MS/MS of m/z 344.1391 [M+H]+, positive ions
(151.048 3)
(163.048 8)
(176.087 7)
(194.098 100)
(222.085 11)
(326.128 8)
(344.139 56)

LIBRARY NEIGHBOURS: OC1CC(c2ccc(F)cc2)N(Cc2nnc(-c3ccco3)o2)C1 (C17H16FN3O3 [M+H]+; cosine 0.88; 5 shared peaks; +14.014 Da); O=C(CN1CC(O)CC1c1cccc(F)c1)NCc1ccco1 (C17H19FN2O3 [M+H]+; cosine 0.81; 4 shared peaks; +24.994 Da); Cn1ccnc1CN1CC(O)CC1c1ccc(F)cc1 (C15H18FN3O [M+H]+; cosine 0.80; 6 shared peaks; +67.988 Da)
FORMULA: C16H17F4N3O
FRAGMENTS: 326.128 C16H16F4N3+, 222.085 C8H11F3N3O+, 194.098 C11H13FNO+
NEUTRAL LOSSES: H2O (water) to 326.128
SMILES: C(c1nccn1CC(F)(F)F)N1CC(O)CC1c1ccc(F)cc1
NAME: 5-(4-fluorophenyl)-1-{[1-(2,2,2-trifluoroethyl)-1H-imidazol-2-yl]methyl}pyrrolidin-3-ol
INSTRUMENT: Bruker timsTOF Pro 2
COLLISION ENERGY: 20 eV
CCS: 171.0
